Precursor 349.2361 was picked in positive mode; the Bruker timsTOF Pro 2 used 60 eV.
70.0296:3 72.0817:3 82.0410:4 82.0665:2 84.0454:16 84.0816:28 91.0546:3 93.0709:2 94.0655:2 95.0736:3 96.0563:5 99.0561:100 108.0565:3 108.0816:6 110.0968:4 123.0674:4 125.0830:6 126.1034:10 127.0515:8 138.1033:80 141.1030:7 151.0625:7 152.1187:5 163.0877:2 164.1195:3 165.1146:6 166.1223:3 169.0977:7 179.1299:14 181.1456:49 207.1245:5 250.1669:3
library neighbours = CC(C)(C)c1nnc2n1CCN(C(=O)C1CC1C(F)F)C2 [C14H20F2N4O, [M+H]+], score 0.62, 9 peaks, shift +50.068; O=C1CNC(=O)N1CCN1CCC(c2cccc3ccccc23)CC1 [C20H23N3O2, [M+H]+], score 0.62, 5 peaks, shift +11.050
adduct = [M+H]+
formula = C17H28N6O2
smiles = C1(NC(=O)N2CCn3c(nnc3C(C)(C)C)C2)CCN(C(C)C)C1=O
